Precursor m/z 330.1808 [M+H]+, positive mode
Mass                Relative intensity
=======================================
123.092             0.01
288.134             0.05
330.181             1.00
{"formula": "C18H23N3O3", "fragments": "288.134 C15H18N3O3+", "groups": "amide, methoxy, benzene ring, imidazole", "smiles": "COc1ccc(NC(=O)c2cnc3n2CCCC3)cc1OC(C)C", "instrument": "Orbitrap ID-X", "collision_energy": "20% (normalized)"}
